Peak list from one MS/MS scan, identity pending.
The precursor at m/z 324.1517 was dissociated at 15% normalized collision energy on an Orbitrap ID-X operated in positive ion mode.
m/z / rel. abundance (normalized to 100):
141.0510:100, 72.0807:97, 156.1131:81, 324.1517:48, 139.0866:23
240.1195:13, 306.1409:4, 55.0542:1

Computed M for [M+H]+: 324.1517 - 1.0073 = 323.1444
5 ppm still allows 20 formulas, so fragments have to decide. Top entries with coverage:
C16H19F2N3O2 -0.3 ppm, 100%
C10H21N5O7 +1.0 ppm, 100%
C11H25N5O2S2 -1.7 ppm, 100%
C11H17N9O3 -3.1 ppm, 100%
In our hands C16H19F2N3O2 and C10H21N5O7 covered the product ions equally; we went with C16H19F2N3O2 (-0.3 ppm, RDBE 8).
My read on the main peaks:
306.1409 C16H18F2N3O+, loss of water (H2O)
240.1195 C13H16F2NO+, loss of C3H4N2O
156.1131 C7H14N3O+, loss of C9H6F2O
141.0510 C8H7F2+, loss of C8H13N3O2
139.0866 C7H11N2O+, loss of C9H9F2NO
72.0807 C4H10N+, loss of C12H10F2N2O2
These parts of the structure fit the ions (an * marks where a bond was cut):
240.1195 *C(NC(=O)C(C)c1c(F)cccc1F)C(C)C
156.1131 *NC(c1nc(C)no1)C(C)C
141.0510 *C(C)c1c(F)cccc1F
139.0866 *C(c1nc(C)no1)C(C)C
Annotation: Cc1noc(C(NC(=O)C(C)c2c(F)cccc2F)C(C)C)n1, C16H19F2N3O2
A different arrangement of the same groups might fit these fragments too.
